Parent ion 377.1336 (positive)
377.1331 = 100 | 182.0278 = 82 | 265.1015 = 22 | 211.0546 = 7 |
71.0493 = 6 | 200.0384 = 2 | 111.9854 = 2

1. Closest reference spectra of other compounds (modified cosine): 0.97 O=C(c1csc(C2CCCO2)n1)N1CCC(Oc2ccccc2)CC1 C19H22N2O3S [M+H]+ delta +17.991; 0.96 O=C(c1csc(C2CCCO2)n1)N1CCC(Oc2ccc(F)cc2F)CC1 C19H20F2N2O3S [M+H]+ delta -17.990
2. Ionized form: [M+H]+
3. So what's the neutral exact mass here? 376.1257
4. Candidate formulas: C19H21FN2O3S (+1.7 ppm), C15H20F3N4O2P (-3.4 ppm), C19H24N2O2S2 (-4.2 ppm); 130 CHNOPSFCl formulas within 10 ppm
5. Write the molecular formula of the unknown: C19H21FN2O3S
6. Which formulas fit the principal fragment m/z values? 71.0493 C4H7O+
7. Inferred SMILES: C1CC(Oc2ccc(F)cc2)CCN1C(=O)c1csc(C2CCCO2)n1
8. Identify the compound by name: 4-(4-fluorophenoxy)-1-[2-(oxolan-2-yl)-1,3-thiazole-4-carbonyl]piperidine
9. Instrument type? Bruker timsTOF Pro 2
10. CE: stepped 20/40/60 eV
11. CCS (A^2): 193.2
